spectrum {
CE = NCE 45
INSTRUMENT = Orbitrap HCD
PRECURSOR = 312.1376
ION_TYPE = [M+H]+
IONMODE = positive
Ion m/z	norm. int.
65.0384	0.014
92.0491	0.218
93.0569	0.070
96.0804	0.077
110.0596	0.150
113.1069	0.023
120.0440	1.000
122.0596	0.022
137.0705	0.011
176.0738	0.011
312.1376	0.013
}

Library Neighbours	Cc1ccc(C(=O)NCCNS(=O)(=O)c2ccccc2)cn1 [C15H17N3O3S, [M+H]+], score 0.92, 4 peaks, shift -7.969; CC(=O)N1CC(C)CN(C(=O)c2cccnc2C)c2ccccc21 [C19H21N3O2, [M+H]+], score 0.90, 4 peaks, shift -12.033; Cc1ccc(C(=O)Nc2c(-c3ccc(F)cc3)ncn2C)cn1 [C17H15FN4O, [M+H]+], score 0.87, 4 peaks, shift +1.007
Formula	C14H21N3O3S
Precursor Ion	C14H22N3O3S+
Fragments	120.0440 C7H6NO+; 110.0596 C6H8NO+; 92.0491 C6H6N+
Rdbe	6
Smiles	Cc1ncccc1C(=O)NCC1CCN(S(C)(=O)=O)CC1
